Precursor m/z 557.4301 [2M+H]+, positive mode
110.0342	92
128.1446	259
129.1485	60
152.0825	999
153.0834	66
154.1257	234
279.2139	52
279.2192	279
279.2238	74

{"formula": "C15H26N4O", "smiles": "C(=O)(Nc1cnn(CCC)c1)N1CCCCC1C(C)C", "instrument": "Bruker timsTOF Pro 2", "collision_energy": "60 eV", "ccs": "250.5"}
